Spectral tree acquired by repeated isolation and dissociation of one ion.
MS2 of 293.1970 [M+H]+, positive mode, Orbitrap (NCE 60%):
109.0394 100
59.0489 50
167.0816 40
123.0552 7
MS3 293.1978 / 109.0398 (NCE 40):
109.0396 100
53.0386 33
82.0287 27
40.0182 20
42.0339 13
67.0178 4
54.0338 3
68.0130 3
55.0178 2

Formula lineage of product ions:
C15H25N4O2+, minus C10H20N2O gives C5H5N2O+
{"formula": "C15H24N4O2", "smiles": "n1cc(C(=O)N2CC3CCCC3(N)C2)c(C)n1CCOC"}
